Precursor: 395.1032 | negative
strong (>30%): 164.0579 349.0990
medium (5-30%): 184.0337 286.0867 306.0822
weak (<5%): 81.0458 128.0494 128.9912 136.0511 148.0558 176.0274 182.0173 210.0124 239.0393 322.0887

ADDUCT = [M+HCOO]-
FORMULA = C15H16ClFN6O
FRAGMENTS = 349.0990 C15H15ClFN6O-; 184.0337 C9H8ClFN-; 164.0579 C6H6N5O-; 128.9912 C6H3ClF-; 81.0458 C4H5N2-
NEUTRAL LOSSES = CH2O2 (formic acid from the adduct) to 349.0990
SMILES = O=C(NCc1nnnn1C1CC1)NC1CC1c1ccc(Cl)c(F)c1
INSTRUMENT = Bruker timsTOF Pro 2
COLLISION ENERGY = stepped 20/40/60 eV
CCS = 192.6
